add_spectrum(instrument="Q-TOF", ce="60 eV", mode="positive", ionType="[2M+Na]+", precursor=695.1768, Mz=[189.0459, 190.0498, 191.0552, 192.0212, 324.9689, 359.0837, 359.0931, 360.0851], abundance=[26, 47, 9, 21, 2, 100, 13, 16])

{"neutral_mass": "336.0944", "precursor_ion": "C32H34F2N4NaO6S2+", "fragments": "359.0837 C16H17FN2NaO3S+", "formula": "C16H17FN2O3S", "rdbe": "9", "groups": "amide; aniline nitrogen; sulfonamide; benzene ring; aryl fluoride", "name": "3-fluoro-2-(N-methyl-2,5-dimethylbenzenesulfonamido)benzamide", "smiles": "Cc1ccc(C)c(S(=O)(=O)N(C)c2c(F)cccc2C(N)=O)c1"}
